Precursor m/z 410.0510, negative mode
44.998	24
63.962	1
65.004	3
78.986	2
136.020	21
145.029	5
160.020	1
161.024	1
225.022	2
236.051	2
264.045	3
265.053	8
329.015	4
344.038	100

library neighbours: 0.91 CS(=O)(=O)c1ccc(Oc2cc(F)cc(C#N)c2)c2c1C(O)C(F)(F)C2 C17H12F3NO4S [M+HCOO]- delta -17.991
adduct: [M+HCOO]-
formula: C17H13F2NO4S
fragments: 264.045 C16H7FNO2-, 145.029 C9H5O2-, 136.020 C7H3FNO-
groups: sulfone; alcohol; nitrile; benzene ring; aryl fluoride
smiles: CS(=O)(=O)c1ccc(Oc2cc(F)cc(C#N)c2)c2c1C(O)C(F)C2
name: HIF-2alpha-IN-2
instrument: Orbitrap ID-X, MSn scans merged into one pseudo-MS2
collision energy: merged NCE 15/20/40/60
